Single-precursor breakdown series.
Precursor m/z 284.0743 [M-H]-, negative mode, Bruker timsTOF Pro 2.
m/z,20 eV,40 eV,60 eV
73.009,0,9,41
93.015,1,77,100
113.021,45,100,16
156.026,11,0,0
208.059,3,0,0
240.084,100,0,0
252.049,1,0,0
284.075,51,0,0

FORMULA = C13H13F2NO4
SMILES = COC1(C(=O)O)CCN(C(=O)c2cc(F)cc(F)c2)C1
NAME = 1-(3,5-difluorobenzoyl)-3-methoxypyrrolidine-3-carboxylic acid
